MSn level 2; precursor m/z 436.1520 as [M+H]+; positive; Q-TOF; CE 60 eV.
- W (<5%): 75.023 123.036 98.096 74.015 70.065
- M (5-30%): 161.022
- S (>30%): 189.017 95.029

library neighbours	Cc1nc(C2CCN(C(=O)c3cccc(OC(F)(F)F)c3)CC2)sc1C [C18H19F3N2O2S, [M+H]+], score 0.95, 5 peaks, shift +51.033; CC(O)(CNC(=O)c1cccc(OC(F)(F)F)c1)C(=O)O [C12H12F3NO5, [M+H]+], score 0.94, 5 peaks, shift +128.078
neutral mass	435.1440
formula	C18H24F3N3O4S
precursor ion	C18H25F3N3O4S+
smiles	O=C(c1ccc(OC(F)(F)F)cc1)N1CCN(S(=O)(=O)N2CCCCCC2)CC1
